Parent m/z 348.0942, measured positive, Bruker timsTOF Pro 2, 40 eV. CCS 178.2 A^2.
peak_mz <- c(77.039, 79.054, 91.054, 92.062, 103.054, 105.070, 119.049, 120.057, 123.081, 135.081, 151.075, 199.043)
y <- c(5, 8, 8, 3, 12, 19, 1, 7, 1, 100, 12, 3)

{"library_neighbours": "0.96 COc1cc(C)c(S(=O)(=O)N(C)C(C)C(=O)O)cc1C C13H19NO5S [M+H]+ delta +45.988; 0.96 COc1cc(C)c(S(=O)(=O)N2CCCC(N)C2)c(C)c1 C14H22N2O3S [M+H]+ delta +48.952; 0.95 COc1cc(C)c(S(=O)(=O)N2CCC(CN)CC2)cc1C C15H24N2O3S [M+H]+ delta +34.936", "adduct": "[M+H]+", "neutral_mass": "347.0861", "formula": "C14H21NO5S2", "precursor_ion": "C14H22NO5S2+", "diagnostic_ions": "77.039 = phenyl", "rdbe": "5", "smiles": "COc1cc(C)c(S(=O)(=O)NCC2(S(C)(=O)=O)CC2)cc1C", "name": "N-[(1-methanesulfonylcyclopropyl)methyl]-4-methoxy-2,5-dimethylbenzene-1-sulfonamide"}
